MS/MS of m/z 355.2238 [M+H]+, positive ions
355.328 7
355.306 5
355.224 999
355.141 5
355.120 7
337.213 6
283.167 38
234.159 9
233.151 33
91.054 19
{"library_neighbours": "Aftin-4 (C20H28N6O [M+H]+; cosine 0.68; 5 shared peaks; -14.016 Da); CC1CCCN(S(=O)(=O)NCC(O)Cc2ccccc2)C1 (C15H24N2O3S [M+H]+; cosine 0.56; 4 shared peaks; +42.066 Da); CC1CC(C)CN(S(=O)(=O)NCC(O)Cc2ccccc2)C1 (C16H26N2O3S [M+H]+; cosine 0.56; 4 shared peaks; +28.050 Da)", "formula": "C19H26N6O", "fragments": "283.167 C15H19N6+, 233.151 C11H17N6+", "smiles": "CCCn1cnc2c(NCc3ccccc3)nc(NC(CC)CO)nc21", "name": "Ca2+ channel agonist 1", "instrument": "Orbitrap ID-X", "collision_energy": "20% (normalized)"}
